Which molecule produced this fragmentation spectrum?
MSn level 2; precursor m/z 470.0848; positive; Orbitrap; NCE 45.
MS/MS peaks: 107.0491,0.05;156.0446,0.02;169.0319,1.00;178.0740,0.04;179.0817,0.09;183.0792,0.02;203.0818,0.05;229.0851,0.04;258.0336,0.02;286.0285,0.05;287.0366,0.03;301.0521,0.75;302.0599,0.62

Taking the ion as [M+H]+, the neutral mass is 470.0848 - 1.0073 = 469.0775 Da.
190 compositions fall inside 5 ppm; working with C22H19N3O5S2 (+1.9 ppm; RDBE 15).
Main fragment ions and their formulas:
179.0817 C9H11N2O2+, loss of C13H9NO3S2
178.0740 C9H10N2O2+, loss of C13H10NO3S2
169.0319 C8H9O2S+, loss of C14H11N3O3S
107.0491 C7H7O+, loss of C15H13N3O4S2
Fragment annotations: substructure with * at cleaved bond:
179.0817 *n1cnc2cc(OC)c(OC)cc21
178.0740 *n1cnc2cc(OC)c(OC)cc21
169.0319 *Cc1ccccc1S(C)(=O)=O
107.0491 *OCc1ccccc1*
Confirmed: COc1cc2ncn(-c3cc(OCc4ccccc4S(C)(=O)=O)c(C#N)s3)c2cc1OC (C22H19N3O5S2).
